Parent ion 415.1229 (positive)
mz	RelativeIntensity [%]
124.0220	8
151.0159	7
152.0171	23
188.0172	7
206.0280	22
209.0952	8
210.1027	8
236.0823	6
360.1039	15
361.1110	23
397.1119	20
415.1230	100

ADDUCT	[M+H]+
FORMULA	C23H18N4O2S
FRAGMENTS	361.1110 C20H17N4OS+; 206.0280 C10H8NO2S+; 152.0171 C7H6NOS+
GROUPS	amide; lactam; thioether; benzene ring; imidazole
SMILES	O=C1CCSc2ccc(C(=O)Nc3cccc(-c4nc5ccccc5[nH]4)c3)cc2N1
INSTRUMENT	Bruker timsTOF Pro 2
COLLISION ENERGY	20/40/60 eV combined
CCS	214.9
